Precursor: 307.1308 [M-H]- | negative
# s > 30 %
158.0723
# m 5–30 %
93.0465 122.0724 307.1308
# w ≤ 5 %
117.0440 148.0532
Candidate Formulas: C8H17F5N6O (-1.1 ppm), C15H26ClFOS (+1.2 ppm), C16H16N6O (-1.6 ppm), C13H25FN2OS2 (-3.8 ppm), C8H20F4N6S (-8.3 ppm); 33 CHNOPSFCl formulas within 10 ppm
Formula: C16H16N6O
Precursor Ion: C16H15N6O-
Rdbe: 12
Smiles: c1ccc(-n2ncc(C(=O)NC3(c4ncc[nH]4)CC3)c2C)nc1
Instrument: Bruker timsTOF Pro 2
Collision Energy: stepped 20/40/60 eV
Ccs: 179.2
